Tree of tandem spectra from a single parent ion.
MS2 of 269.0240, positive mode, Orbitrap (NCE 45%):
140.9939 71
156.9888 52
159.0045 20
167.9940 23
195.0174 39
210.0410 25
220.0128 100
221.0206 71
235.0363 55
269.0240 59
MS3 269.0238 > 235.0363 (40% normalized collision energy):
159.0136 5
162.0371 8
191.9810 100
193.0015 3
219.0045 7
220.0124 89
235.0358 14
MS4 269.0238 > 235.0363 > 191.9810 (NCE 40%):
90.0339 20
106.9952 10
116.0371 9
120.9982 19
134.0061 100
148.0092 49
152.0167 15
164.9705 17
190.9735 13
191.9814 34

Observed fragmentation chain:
C11H13N2S3+ -(H2S)-> C11H11N2S2+ -(C3H7)-> C8H4N2S2+
{"adduct": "[M+H]+", "formula": "C11H12N2S3", "smiles": "CSc1nc2sc3c(c2c(=S)[nH]1)CCCC3"}
